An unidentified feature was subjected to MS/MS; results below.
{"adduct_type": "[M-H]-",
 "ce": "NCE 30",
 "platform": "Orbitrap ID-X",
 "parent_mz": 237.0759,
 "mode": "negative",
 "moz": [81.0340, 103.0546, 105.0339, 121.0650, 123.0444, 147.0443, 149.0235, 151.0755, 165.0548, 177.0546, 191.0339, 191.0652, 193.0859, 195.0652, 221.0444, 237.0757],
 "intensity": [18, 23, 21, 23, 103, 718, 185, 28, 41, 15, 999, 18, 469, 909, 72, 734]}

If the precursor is [M-H]-, then M = 237.0759 + 1.0073 = 238.0832 Da.
The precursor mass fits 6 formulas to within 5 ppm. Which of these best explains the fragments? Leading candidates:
C6H15N4O4P +0.4 ppm, 84%
C7H15ClN4O3 -0.4 ppm, 54%
C10H16F2O2S -3.1 ppm, 79%
C12H14O5 -4.0 ppm, 100%
Chosen: C12H14O5. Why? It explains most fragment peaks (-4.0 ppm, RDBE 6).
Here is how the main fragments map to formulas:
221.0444 C11H9O5-, loss of CH4
195.0652 C10H11O4-, loss of C2H2O
193.0859 C11H13O3-, loss of carbon dioxide (CO2)
191.0339 C10H7O4-, loss of ethanol (C2H6O)
149.0235 C8H5O3-, loss of C4H8O2
147.0443 C9H7O2-, loss of C3H6O3
123.0444 C7H7O2-, loss of C5H6O3
The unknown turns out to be Curvulin; its formula is C12H14O5 and its SMILES is CCOC(=O)Cc1cc(O)cc(O)c1C(C)=O.
What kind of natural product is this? Polyketides; Aromatic polyketides
